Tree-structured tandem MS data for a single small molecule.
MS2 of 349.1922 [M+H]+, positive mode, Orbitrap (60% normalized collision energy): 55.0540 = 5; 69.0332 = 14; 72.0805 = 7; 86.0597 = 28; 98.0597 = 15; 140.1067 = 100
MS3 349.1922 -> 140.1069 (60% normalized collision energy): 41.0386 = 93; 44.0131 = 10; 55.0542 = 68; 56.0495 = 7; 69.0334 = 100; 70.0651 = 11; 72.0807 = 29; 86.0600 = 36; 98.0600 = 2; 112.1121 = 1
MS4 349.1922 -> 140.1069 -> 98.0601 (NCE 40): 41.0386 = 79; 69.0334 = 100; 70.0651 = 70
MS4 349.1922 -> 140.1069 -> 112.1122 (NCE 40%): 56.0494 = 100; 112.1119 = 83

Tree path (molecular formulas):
C19H26FN2O3+ -(C11H12FNO2)-> C8H14NO+ -(C3H6)-> C5H8NO+
C19H26FN2O3+ -(C11H12FNO2)-> C8H14NO+ -(CO)-> C7H14N+
FORMULA	C19H25FN2O3
SMILES	O=C1CCCN1C(C(=O)N1CCOC(c2cccc(F)c2)C1)C(C)C
